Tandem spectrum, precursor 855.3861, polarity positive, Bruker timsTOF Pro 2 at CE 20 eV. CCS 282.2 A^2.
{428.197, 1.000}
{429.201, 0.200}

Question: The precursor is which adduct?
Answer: [2M+H]+
Question: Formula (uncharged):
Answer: C18H29N5O5S
Question: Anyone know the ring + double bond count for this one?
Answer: 7
